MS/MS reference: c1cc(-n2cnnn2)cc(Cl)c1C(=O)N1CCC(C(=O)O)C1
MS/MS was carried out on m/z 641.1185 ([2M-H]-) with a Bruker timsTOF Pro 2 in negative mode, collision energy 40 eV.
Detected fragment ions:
# s (over 30%)
320.056 [C13H11ClN5O3-]
# m (5 to 30%)
114.056 [C5H8NO2-]	115.029	151.007	179.013 [C7H4ClN4-]	248.060	292.049
CCS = 233.0
